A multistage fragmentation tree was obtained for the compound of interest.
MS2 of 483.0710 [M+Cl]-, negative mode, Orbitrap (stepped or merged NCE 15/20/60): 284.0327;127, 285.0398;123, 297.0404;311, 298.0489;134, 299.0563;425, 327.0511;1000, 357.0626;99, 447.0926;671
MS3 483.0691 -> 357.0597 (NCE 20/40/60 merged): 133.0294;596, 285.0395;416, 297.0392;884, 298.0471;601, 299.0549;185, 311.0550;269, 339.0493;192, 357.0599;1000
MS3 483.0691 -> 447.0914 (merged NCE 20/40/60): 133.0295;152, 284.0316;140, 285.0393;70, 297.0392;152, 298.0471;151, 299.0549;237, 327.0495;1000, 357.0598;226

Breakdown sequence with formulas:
C21H20ClO11- -(ClH)-> C21H19O11-
Q: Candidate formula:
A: C21H20O11
Q: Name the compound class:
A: Flavonoids / Flavonoid glycosides
Q: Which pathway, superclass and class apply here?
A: Shikimates and Phenylpropanoids / Flavonoids
Q: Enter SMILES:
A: O=c1cc(-c2ccc(O)c(O)c2)oc2c(C3OC(CO)C(O)C(O)C3O)c(O)cc(O)c12
Q: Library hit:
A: Orientin
Q: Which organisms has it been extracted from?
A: Passiflora incarnata, Vitex polygama, among others
